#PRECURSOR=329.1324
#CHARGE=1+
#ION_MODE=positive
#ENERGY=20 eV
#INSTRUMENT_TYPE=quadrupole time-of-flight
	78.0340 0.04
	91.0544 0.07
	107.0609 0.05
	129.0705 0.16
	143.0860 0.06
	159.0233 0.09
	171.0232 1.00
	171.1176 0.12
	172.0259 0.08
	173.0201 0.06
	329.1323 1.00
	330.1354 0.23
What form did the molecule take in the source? [M+H]+. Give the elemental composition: C18H20N2O2S. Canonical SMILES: O=S(=O)(c1ccccn1)N1CC(c2ccccc2)C2(CCC2)C1.
